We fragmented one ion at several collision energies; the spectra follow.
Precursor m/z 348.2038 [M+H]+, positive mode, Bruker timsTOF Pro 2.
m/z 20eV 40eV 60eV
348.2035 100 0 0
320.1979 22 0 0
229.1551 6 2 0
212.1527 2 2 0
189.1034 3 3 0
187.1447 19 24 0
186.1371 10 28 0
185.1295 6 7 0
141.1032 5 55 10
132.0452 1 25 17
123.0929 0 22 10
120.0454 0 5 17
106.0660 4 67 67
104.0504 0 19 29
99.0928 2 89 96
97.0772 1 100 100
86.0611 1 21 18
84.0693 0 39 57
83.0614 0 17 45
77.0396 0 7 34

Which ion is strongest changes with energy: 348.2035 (C17H26N5O3+) at the low end, 97.0772 (C5H9N2+) at the high end.
Which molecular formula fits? C17H25N5O3. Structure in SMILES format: CCOCC(O)CN1CCN(C(=O)Cn2nnc3ccccc32)CC1. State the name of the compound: 2-(1H-1,2,3-benzotriazol-1-yl)-1-[4-(3-ethoxy-2-hydroxypropyl)piperazin-1-yl]ethan-1-one.
